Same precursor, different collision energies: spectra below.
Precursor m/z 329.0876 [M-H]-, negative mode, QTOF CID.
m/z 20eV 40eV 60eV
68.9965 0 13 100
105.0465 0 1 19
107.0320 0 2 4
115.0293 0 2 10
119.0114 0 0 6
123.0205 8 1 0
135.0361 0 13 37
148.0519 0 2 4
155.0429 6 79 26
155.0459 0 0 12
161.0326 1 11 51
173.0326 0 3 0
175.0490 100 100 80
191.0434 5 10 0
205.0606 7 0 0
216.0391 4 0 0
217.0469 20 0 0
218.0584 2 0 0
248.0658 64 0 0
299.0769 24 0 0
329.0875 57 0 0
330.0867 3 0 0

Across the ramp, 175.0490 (C7H6F3N2-) is the base peak at the low end and 68.9965 (CF3-) at the high end.
fragments: 299.0769 C12H10F3N4O2-; 248.0658 C9H9F3N3O2-; 191.0434 C7H6F3N2O-; 175.0490 C7H6F3N2-; 161.0326 C6H4F3N2-; 155.0429 C7H5F2N2-; 68.9965 CF3-
formula: C13H13F3N4O3
smiles: O=C(Cn1nc(C(F)(F)F)c2c1CCOC2)NCc1cocn1
